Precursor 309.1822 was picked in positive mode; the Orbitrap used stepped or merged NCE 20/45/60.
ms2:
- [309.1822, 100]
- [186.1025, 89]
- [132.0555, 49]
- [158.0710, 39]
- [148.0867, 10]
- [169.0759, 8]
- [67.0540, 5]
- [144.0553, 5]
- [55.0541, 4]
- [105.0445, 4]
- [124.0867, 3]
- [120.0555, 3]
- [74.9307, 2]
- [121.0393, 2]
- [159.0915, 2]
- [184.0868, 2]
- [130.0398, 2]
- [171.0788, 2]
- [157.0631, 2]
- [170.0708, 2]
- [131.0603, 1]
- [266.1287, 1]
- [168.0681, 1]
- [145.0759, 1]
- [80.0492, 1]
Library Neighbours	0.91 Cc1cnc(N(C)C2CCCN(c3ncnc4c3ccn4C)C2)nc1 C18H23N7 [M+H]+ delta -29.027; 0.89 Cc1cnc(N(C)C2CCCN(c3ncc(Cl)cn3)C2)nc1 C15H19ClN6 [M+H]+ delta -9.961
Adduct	[M+H]+
Formula	C17H20N6
Smiles	Cc1cnc(N(C)C2CCCN(c3ncccc3C#N)C2)nc1
